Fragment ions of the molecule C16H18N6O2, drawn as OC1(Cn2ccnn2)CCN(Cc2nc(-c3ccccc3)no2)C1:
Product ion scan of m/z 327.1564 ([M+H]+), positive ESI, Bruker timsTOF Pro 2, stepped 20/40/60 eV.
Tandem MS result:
high, over 30%: 181.1099 [C8H13N4O+]
mid, 5 to 30%: 96.0819 [C6H10N+] 112.0767 [C6H10NO+]
low, up to 5%: 82.0665 [C5H8N+] 98.0612 [C5H8NO+] 163.0988 [C8H11N4+] 327.1575 [C16H19N6O2+]
